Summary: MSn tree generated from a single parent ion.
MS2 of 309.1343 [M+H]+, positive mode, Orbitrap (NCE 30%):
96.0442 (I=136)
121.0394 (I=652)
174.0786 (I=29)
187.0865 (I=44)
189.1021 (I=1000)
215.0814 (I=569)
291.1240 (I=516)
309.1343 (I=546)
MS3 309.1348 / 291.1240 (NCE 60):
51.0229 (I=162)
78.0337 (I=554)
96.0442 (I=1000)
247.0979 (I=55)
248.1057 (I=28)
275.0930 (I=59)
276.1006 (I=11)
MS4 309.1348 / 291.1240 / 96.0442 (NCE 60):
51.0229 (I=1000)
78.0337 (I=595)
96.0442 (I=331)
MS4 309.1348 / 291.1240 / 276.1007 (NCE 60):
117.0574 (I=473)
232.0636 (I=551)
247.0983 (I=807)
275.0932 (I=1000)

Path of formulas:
C17H17N4O2+, minus H2O gives C17H15N4O+, minus CH3 gives C16H12N4O+
formula	C17H16N4O2
smiles	O=C(Nc1ccccn1)c1cc(-c2ccc(OC)cc2)nn1C
name	EiM08-38451
